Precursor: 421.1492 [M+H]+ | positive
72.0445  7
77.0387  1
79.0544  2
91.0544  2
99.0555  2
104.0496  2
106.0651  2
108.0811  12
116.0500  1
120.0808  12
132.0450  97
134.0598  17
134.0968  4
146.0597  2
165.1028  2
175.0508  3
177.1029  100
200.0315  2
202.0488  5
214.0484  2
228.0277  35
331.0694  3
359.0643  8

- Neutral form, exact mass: 420.1409
- Formulas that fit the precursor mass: C14H24N6O7S (-1.9 ppm), C20H19F3N4O3 (+2.4 ppm), C18H18F6N4O (+8.2 ppm); 198 CHNOPSFCl formulas within 10 ppm
- Empirical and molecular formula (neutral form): C20H19F3N4O3
- Give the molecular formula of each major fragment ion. 228.0277 C10H5F3NO2+, 134.0598 C8H8NO+, 108.0811 C7H10N+
- Anyone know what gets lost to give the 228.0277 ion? C10H15N3O
- Library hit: N-({3-[(dimethylcarbamoyl)amino]phenyl}methyl)-4-(trifluoromethoxy)-1H-indole-2-carboxamide
- Putative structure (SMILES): C(=O)(Nc1cccc(CNC(=O)c2cc3c(OC(F)(F)F)cccc3[nH]2)c1)N(C)C
- MS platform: Bruker timsTOF Pro 2
- Energy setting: 40 eV
- Collision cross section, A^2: 202.3
